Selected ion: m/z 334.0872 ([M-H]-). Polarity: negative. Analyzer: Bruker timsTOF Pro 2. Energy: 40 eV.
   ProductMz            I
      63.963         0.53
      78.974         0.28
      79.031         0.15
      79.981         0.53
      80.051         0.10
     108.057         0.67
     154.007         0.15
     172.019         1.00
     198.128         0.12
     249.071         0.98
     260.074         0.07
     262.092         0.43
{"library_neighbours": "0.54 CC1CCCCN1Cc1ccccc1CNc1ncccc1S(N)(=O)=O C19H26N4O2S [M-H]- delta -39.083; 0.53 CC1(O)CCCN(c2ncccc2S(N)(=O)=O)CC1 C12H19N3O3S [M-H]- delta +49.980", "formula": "C15H17N3O4S", "rdbe": "9", "smiles": "c1ccnnc1CNS(=O)(=O)c1cc(C(=O)O)ccc1C(C)C", "name": "4-(propan-2-yl)-3-{[(pyridazin-3-yl)methyl]sulfamoyl}benzoic acid"}
